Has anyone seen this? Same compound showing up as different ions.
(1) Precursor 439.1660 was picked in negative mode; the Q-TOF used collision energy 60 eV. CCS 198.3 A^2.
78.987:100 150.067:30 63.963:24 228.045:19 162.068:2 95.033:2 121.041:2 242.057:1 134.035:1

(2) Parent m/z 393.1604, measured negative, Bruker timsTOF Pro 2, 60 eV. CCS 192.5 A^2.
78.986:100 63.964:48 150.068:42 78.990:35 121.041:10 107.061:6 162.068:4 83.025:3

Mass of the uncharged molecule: 394.1678 from 439.1660 as [M+HCOO]-, 394.1677 from 393.1604 as [M-H]-.
{"formula": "C18H26N4O4S", "fragments": "from the [M-H]- precursor, 150.068 C7H8N3O-, 121.041 C6H5N2O-, 107.061 C6H7N2-, 78.986 CH3O2S-, 63.964 O2S-", "smiles": "CS(=O)(=O)N1CCc2c(ncn(CC(=O)NCCC3=CCCCC3)c2=O)C1"}
